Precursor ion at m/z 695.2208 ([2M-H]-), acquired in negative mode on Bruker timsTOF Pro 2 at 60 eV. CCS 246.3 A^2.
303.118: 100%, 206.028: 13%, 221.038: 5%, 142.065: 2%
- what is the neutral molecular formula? C17H20N2O4S
- Precursor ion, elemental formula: C34H39N4O8S2-
- Propose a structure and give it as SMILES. C1CN(S(=O)(=O)c2c(C)ccc3ncccc23)C(CC)C1C(=O)O
